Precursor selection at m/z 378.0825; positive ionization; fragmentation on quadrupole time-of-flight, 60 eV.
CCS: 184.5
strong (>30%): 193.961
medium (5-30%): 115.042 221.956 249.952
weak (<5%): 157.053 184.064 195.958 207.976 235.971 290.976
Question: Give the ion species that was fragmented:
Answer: [M+H]+
Question: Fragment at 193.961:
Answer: C8H5BrN+
Question: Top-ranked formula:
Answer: C17H20BrN3O2
Question: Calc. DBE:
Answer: 9
Question: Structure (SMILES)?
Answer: CNCC1CCCN(C(=O)c2cc(O)nc3ccc(Br)cc23)C1
Question: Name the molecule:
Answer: 6-bromo-4-{3-[(methylamino)methyl]piperidine-1-carbonyl}quinolin-2-ol
